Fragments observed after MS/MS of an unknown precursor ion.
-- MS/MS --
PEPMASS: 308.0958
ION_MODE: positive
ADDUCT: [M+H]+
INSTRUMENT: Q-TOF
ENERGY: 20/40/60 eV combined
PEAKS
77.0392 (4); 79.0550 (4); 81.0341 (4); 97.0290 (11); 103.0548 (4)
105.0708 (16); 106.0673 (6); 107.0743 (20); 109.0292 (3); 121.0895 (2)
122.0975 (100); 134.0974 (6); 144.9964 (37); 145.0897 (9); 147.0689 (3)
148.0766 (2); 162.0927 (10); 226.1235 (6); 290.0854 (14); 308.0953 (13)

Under [M+H]+, neutral M equals 308.0958 - 1.0073 = 307.0885 Da.
Elemental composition C15H17NO4S (+2.3 ppm, RDBE 8), picked from 47 formulas within 10 ppm.
Product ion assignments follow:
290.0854 C15H16NO3S+, loss of water (H2O)
162.0927 C10H12NO+, loss of C5H6O3S
145.0897 C10H11N+, loss of C5H7O4S
144.9964 C5H5O3S+, loss of C10H13NO
122.0975 C8H12N+, loss of C7H6O4S
107.0743 C7H9N+, loss of C8H9O4S
105.0708 C8H9+, loss of C7H9NO4S
Fragment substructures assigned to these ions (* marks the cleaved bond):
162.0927 *CC(=O)Nc1cc(C)cc(C)c1
144.9964 *S(=O)(=O)c1ccoc1C
122.0975 *Nc1cc(C)cc(C)c1
105.0708 *c1cc(C)cc(C)c1
The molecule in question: N-(3,5-dimethylphenyl)-2-[(2-methylfuran-3-yl)sulfonyl]acetamide (C15H17NO4S), SMILES c1cc(S(=O)(=O)CC(=O)Nc2cc(C)cc(C)c2)c(C)o1.
